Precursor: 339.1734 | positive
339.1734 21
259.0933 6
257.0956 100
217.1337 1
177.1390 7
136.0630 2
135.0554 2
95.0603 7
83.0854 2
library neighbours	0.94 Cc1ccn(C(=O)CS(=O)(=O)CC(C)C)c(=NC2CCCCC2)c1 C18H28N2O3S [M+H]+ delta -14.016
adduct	[M+H]+
formula	C17H26N2O3S
rdbe	6
smiles	CC(C)CS(=O)(=O)CC(=O)n1ccccc1=NC1CCCCC1
instrument	Bruker timsTOF Pro 2
collision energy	20 eV
ccs	180.7
